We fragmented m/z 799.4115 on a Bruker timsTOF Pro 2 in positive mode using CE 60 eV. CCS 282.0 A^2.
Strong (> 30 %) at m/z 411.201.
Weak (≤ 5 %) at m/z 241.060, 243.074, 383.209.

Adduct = [2M+Na]+
Formula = C20H28N4O4
Rdbe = 9
Smiles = COc1cc2nc(CN3CCN(CC(C)C)C(=O)C3C)[nH]c(=O)c2cc1OC
Name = 6,7-dimethoxy-2-{[2-methyl-4-(2-methylpropyl)-3-oxopiperazin-1-yl]methyl}-3,4-dihydroquinazolin-4-one
